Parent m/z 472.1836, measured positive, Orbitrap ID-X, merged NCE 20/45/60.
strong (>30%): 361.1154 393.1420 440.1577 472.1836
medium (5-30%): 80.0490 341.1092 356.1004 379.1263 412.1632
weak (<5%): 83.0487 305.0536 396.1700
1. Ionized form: [M+H]+
2. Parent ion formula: C25H25F3N3O3+
3. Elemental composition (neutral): C25H24F3N3O3
4. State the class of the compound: Phenylquinolines
5. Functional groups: ester; ketone; methoxy; aniline nitrogen; benzene ring; pyridine; trifluoromethyl
6. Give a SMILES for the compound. c1(C2C(C(=O)OC)=C(N)N(c3cccc(C(F)(F)F)c3)C3=C2C(=O)CC(C)(C)C3)cccnc1
